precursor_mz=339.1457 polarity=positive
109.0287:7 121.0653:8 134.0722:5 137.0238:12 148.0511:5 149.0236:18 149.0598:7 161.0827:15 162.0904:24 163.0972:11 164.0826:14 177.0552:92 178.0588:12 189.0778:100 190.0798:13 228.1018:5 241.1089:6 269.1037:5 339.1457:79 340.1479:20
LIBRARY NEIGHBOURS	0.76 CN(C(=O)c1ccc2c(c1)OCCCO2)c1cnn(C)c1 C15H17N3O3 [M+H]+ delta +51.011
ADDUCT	[M+H]+
FORMULA	C18H18N4O3
SMILES	Cc1nn(C)c2ncc(NC(=O)c3ccc4c(c3)OCCCO4)cc12
INSTRUMENT	Bruker timsTOF Pro 2
COLLISION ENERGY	40 eV
CCS	188.9
